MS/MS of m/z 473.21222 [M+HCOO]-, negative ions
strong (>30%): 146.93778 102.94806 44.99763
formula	C22H26F2N6O
smiles	CC(C)n1c(N2CC3CN(C(=O)c4cn(C)nc4C(F)F)CC3C2)nc2ccccc21
instrument	Orbitrap ID-X
collision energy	60% (normalized)
